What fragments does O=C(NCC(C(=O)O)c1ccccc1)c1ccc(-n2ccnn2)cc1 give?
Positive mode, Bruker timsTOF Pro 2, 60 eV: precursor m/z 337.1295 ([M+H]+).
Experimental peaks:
mz = np.array([201.078,145.064,144.047,116.050,104.026,103.055,91.055,91.042,89.039,77.039,76.032,75.024])
intensity = np.array([2,100,4,9,6,2,2,4,13,4,4,4])
assignment = ["C10H9N4O+","","C9H6NO+","C8H6N+","","C8H7+","C7H7+","C6H5N+","C7H5+","C6H5+","C6H4+","C6H3+"]
CCS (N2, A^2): 193.5
